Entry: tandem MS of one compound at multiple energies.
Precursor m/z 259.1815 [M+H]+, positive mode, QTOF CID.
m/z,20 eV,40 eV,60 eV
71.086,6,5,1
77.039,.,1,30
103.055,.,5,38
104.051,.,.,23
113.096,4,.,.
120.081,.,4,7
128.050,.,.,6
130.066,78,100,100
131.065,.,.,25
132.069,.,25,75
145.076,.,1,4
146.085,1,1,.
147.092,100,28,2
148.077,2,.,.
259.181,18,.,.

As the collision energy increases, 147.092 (C9H11N2+) gives way to 130.066 (C9H8N+) as the dominant ion.
Elemental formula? C16H22N2O. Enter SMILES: CCC(C)(C)CC(=O)Nc1c(C)[nH]c2ccccc12.
